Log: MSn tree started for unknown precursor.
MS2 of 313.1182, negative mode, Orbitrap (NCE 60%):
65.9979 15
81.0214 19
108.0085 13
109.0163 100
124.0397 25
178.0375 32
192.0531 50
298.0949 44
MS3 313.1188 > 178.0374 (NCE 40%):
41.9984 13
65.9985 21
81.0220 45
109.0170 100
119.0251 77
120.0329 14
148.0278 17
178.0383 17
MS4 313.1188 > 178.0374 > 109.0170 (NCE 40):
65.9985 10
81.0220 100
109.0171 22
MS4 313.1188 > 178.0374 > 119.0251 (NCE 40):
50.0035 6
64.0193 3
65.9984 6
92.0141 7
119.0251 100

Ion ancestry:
C17H17N2O4- -(C9H11O)-> C8H6N2O3- -(C3H3NO)-> C5H3NO2-
C17H17N2O4- -(C9H11O)-> C8H6N2O3- -(C2H3O2)-> C6H3N2O-
Which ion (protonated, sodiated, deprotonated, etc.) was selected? [M-H]-. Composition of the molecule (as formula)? C17H18N2O4. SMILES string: COc1c[nH]c(C(=O)N2CCOC(c3ccccc3)C2)cc1=O.
